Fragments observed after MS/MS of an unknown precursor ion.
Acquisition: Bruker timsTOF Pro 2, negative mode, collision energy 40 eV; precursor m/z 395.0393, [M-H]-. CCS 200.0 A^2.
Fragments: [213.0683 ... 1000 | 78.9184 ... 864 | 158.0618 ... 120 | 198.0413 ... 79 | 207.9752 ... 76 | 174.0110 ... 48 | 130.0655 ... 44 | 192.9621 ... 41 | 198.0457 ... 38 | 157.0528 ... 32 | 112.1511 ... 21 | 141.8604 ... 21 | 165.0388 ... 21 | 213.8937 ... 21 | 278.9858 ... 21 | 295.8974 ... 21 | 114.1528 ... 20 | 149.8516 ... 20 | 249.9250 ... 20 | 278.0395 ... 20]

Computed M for [M-H]-: 395.0393 + 1.0073 = 396.0466
The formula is C20H17BrN2O2 (-1.9 ppm, RDBE 13).
Here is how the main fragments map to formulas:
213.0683 C12H9N2O2-, loss of C8H7Br
207.9752 C9H7BrN-, loss of C11H9NO2
198.0413 C11H6N2O2-, loss of C9H10Br
158.0618 C10H8NO-, loss of C10H8BrNO
78.9184 Br-, loss of C20H16N2O2; bromide
Annotation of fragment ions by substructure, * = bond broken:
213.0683 *C(*)NC(=O)c1cn(C)c(=O)c2ccccc12
207.9752 *NC1CC1c1ccccc1Br
158.0618 *c1cn(C)c(=O)c2ccccc12
It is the C20H17BrN2O2 compound drawn as Cn1cc(C(=O)NC2CC2c2ccccc2Br)c2ccccc2c1=O.
